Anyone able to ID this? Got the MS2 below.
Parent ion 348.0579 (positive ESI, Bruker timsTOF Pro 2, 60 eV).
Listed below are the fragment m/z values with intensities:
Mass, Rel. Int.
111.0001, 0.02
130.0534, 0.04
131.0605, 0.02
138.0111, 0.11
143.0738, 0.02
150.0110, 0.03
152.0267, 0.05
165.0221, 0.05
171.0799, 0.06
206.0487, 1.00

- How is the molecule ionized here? [M+H]+
- what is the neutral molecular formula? C16H14ClN3O2S
- Tentative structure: Cn1c(CS(=O)(=O)c2ccccc2)nnc1-c1ccc(Cl)cc1
